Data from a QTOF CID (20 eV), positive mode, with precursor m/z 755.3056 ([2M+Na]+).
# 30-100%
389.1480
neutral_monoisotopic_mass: 366.1580
What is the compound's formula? C21H22N2O4
Assign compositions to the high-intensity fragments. 389.1480 C21H22N2NaO4+
